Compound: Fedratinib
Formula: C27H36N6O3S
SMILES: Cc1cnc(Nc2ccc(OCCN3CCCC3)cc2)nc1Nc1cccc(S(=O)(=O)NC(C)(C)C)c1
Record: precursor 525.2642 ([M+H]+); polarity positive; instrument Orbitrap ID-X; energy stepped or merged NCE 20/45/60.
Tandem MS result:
55.054	30
56.049	100
70.065	70
71.073	54
84.081	272
98.096	999
525.266	79
